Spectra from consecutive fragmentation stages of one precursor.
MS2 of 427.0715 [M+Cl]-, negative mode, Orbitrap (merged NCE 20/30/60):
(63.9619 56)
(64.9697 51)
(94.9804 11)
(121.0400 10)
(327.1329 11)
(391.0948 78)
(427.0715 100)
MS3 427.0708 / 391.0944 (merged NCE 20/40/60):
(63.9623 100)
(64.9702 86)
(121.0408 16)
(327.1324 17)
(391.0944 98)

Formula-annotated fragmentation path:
C16H19ClF3N2O4S-, minus ClH gives C16H18F3N2O4S-
Formula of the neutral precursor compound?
C16H19F3N2O4S
Annotation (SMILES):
O=C(NCc1ccc(OCC(F)(F)F)nc1)C1CC12CCS(=O)(=O)CC2
